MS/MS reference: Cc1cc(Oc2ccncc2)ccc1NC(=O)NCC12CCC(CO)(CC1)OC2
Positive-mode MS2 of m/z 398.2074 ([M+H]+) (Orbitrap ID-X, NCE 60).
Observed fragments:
79.0414;26
91.0540;47
96.0441;56
119.0852;36
199.0865;73
201.1026;41
227.0817;999
